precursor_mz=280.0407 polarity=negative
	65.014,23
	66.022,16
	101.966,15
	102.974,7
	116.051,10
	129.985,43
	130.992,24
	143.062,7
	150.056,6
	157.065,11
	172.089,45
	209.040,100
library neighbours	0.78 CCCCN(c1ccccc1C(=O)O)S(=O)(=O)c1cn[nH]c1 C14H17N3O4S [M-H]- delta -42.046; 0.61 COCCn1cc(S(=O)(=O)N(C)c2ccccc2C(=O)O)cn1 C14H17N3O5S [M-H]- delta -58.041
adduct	[M-H]-
neutral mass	281.0470
formula	C11H11N3O4S
fragments	130.992 C3H3N2O2S-; 129.985 C3H2N2O2S-; 65.014 C3HN2-
smiles	CN(c1ccccc1C(=O)O)S(=O)(=O)c1cn[nH]c1
instrument	Orbitrap ID-X
collision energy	NCE 30%
